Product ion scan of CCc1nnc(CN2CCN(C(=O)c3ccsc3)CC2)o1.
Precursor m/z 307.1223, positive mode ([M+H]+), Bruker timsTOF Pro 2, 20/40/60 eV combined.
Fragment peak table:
LARGE (over 30%): 110.990, 209.075
MEDIUM (5 to 30%): 82.995, 154.032, 211.072
SMALL (up to 5%): 180.048, 307.123
